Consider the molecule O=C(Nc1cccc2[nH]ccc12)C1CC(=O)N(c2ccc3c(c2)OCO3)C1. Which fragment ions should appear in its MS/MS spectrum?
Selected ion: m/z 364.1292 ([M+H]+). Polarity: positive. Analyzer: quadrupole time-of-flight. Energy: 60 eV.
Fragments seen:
m/z=65.0391 height=56 label=C5H5+, m/z=77.0387 height=36 label=C6H5+, m/z=92.0498 height=229 label=C6H6N+, m/z=93.0337 height=123 label=C6H5O+, m/z=116.0497 height=64 label=C8H6N+, m/z=120.0449 height=229 label=C7H6NO+
m/z=121.0284 height=138 label=C7H5O2+, m/z=122.0363 height=243, m/z=131.0608 height=66 label=C8H7N2+, m/z=132.0676 height=41, m/z=133.0762 height=73 label=C8H9N2+, m/z=150.0553 height=1000 label=C8H8NO2+
CCS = 188.7
